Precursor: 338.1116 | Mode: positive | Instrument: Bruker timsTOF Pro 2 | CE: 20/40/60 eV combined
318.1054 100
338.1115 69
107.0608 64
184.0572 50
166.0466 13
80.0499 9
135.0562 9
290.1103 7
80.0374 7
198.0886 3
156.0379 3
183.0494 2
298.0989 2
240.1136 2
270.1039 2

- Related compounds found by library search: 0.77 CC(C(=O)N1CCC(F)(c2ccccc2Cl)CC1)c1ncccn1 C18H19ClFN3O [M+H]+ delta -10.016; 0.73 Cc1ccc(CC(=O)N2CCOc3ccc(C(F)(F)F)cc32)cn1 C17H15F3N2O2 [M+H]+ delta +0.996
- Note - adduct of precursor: [M+H]+
- Candidate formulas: C16H14F3N3O2 (+1.5 ppm), C8H21F2N5O3S2 (-3.2 ppm), C11H20F4NO4P (-6.8 ppm); 72 CHNOPSFCl formulas within 10 ppm
- Elemental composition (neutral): C16H14F3N3O2
- Main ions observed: 318.1054 C16H14F2N3O2+, 184.0572 C9H8F2NO+, 166.0466 C9H6F2N+, 107.0608 C6H7N2+, 80.0499 C5H6N+
- Which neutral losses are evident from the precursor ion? FH (hydrogen fluoride) to 318.1054
- Hydrogen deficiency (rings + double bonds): 10
- 2D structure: CC(C(=O)N1CCOc2ccc(C(F)(F)F)cc21)c1cncnc1
- Compound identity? 2-(pyrimidin-5-yl)-1-[6-(trifluoromethyl)-3,4-dihydro-2H-1,4-benzoxazin-4-yl]propan-1-one
